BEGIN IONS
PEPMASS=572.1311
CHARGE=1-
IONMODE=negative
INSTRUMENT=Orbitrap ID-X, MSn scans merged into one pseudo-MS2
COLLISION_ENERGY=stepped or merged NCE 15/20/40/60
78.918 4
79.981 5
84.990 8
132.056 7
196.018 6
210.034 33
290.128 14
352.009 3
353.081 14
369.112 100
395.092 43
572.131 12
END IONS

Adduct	[M-H]-
Neutral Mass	573.1406
Candidate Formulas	C15H26F3N5O15 (+1.1 ppm), C21H26F6N5O3PS (-2.5 ppm), C30H25ClFN5O2S (-3.1 ppm), C25H22F3N7O4S (-3.9 ppm); 342 CHNOPSFCl formulas within 5 ppm
Formula	C25H22F3N7O4S
Fragments	132.056 C7H6N3-; 84.990 CF3O-; 79.981 H2NO2S-
Smiles	FC(F)(F)Oc1ccc(NC(=O)Nc2ccc(N(C)c3ccnc(Nc4cccc(S(N)(=O)=O)c4)n3)cc2)cc1
